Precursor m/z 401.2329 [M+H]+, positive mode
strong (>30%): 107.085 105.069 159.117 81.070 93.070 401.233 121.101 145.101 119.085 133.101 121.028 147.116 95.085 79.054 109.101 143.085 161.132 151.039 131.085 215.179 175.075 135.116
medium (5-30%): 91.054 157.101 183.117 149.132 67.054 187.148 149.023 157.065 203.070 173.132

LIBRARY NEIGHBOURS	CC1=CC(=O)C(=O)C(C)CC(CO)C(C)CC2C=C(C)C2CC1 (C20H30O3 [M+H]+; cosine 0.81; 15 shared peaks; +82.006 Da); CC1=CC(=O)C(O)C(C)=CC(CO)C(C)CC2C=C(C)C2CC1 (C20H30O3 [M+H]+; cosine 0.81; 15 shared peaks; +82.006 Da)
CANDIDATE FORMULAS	C17H38ClN2O4P (-0.4 ppm), C24H32O5 (+1.6 ppm), C12H27F3N10O2 (-3.6 ppm); 35 CHNOPSFCl formulas within 5 ppm
FORMULA	C24H32O5
CLASS	Steroids and steroid derivatives
NP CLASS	Terpenoids / Steroids / Bufadienolides
SMILES	CC12CCC(O)CC1CCC1C2CCC2(C)C(c3ccc(=O)oc3)C(O)C3OC132
NAME	Desacetylcinobufagin
INSTRUMENT	Orbitrap ID-X
COLLISION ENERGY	45% (normalized)
